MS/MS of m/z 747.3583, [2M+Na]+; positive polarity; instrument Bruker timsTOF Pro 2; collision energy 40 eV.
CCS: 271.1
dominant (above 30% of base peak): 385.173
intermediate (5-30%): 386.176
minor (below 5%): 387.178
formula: C19H26N2O5
fragments: 385.173 C19H26N2NaO5+
